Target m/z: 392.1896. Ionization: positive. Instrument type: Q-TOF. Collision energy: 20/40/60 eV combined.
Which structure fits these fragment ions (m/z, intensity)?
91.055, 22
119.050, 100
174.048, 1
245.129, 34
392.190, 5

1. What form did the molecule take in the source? [M+H]+
2. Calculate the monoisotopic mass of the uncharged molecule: 391.1820
3. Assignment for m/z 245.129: C14H17N2O2+
4. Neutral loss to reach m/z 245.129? C5H7F2N3
5. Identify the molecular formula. C19H23F2N5O2
6. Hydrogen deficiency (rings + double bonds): 10
7. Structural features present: amide; urea; benzene ring; piperidine; pyrazole
8. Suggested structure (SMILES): Cc1ccc(C(=O)NC2CCN(C(=O)Nc3cnn(CC(F)F)c3)CC2)cc1
